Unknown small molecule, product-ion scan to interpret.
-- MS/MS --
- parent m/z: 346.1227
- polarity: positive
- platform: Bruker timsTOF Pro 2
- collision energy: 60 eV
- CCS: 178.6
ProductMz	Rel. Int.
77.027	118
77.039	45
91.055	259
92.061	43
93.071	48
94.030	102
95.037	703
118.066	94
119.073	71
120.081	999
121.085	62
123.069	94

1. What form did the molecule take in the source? [M+H]+
2. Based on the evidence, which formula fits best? C17H19N3O3S
3. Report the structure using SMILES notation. CCOc1ccc(S(=O)(=O)N(CCC#N)c2cccc(C)c2)cn1
